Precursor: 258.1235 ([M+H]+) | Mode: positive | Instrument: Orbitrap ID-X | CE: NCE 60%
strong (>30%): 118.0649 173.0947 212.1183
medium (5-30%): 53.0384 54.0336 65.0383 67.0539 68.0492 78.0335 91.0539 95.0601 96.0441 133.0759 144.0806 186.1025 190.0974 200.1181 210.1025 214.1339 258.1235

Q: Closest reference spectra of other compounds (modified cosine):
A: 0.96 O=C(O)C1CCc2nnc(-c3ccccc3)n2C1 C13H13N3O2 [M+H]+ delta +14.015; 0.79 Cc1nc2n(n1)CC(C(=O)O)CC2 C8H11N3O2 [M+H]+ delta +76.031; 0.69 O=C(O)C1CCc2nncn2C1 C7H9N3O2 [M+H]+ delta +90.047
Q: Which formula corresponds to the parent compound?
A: C14H15N3O2
Q: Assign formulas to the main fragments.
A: 214.1339 C13H16N3+, 212.1183 C13H14N3+, 173.0947 C10H11N3+
Q: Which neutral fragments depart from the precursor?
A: CO2 (carbon dioxide) to 214.1339, CH2O2 (formic acid (or H2O + CO)) to 212.1183
Q: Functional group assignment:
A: carboxylic acid, benzene ring
Q: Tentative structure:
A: n1nc(-c2cccc(C)c2)n2c1CCC(C(=O)O)C2
Q: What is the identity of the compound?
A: 3-(3-methylphenyl)-5H,6H,7H,8H-[1,2,4]triazolo[4,3-a]pyridine-6-carboxylic acid
